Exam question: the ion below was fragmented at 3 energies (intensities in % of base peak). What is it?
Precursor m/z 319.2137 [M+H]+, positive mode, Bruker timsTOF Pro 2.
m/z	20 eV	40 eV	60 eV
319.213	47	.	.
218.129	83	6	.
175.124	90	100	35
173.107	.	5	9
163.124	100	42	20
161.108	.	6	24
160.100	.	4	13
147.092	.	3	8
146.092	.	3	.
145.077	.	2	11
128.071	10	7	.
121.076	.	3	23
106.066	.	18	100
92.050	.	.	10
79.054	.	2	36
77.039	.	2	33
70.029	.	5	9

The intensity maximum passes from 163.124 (C10H15N2+) at low energy to 106.066 (C7H8N+) at high energy.
- Molecular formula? C17H26N4O2
- Putative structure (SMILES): Cc1ccc(CNC(=O)N2CCOCC2C)c(N2CCCC2)n1
